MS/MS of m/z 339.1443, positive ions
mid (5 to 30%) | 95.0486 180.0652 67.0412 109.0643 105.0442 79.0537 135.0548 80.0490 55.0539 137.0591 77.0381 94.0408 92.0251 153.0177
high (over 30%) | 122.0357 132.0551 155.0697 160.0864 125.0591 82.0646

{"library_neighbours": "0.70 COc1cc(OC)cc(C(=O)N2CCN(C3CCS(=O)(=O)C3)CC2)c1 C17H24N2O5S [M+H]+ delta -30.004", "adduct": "[M+H]+", "formula": "C18H18N4O3", "fragments": "180.0652 C9H10NO3+; 160.0864 C9H10N3+; 132.0551 C7H6N3+; 125.0591 C7H9O2+; 95.0486 C6H7O+", "smiles": "COc1cc(NC(=O)c2ccc3nc(C4CC4)cn3n2)cc(OC)c1", "instrument": "Orbitrap ID-X", "collision_energy": "60% (normalized)"}
